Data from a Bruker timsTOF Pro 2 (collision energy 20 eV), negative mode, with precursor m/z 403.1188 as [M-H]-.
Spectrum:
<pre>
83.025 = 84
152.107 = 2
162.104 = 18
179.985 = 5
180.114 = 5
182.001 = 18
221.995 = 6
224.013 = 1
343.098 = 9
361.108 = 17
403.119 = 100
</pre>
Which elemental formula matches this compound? C19H21ClN4O4
Proposed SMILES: Cc1nc(C2(NC(=O)CN3C(=O)COc4ccc(Cl)cc43)CCCCC2)no1
